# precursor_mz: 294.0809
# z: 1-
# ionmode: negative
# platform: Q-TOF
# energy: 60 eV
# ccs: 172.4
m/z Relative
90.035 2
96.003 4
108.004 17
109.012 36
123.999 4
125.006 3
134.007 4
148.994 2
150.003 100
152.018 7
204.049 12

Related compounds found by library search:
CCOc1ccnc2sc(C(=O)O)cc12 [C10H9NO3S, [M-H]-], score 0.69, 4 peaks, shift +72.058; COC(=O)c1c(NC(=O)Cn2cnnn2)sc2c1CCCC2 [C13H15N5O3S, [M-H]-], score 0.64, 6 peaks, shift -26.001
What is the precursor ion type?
[M-H]-
Empirical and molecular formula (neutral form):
C14H17NO4S
Label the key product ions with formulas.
204.049 C11H10NOS-, 152.018 C7H6NOS-, 150.003 C7H4NOS-, 134.007 C7H4NS-, 123.999 C6H4OS-, 109.012 C6H5S-, 108.004 C6H4S-, 96.003 C5H4S-
Annotated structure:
N(C(=O)c1ccccc1S(=O)CC)C1CC(C(=O)O)C1
